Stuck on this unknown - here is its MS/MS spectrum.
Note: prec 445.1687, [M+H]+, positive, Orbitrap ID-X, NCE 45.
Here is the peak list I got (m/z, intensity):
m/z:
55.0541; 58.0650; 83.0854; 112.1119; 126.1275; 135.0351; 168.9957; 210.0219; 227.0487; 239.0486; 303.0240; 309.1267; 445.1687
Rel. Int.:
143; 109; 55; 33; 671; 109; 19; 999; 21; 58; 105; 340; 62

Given [M+H]+, one obtains M = 445.1687 - 1.0073 = 444.1614 Da.
The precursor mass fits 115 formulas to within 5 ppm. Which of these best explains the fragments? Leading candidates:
C17H28N6O4S2 +0.2 ppm, 95%
C16H26FN8O2PS -1.5 ppm, 96%
C22H25FN4O3S -3.9 ppm, 93%
Fragment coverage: C22H25FN4O3S equals C16H26FN8O2PS. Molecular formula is C22H25FN4O3S (-3.9 ppm, RDBE 12).
How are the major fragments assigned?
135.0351 C7H4FN2+, loss of C15H22N2O3S
126.1275 C8H16N+, loss of C14H10FN3O3S
112.1119 C7H14N+, loss of C15H12FN3O3S
83.0854 C6H11+, loss of C16H15FN4O3S
58.0650 C3H8N+, loss of C19H18FN3O3S
55.0541 C4H7+, loss of C18H19FN4O3S
The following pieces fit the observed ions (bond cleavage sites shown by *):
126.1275 *CCN1CCCCC1C
112.1119 *CN1CCCCC1C
83.0854 *CCCCC(*)C
Result: 2-[3-(4-FLUOROPHENYL)-1,2,4-OXADIAZOL-5-YL]-N-[2-(2-METHYLPIPERIDIN-1-YL)ETHYL]BENZENE-1-SULFONAMIDE | C22H25FN4O3S | CC1CCCCN1CCNS(=O)(=O)c1ccccc1-c1nc(-c2ccc(F)cc2)no1
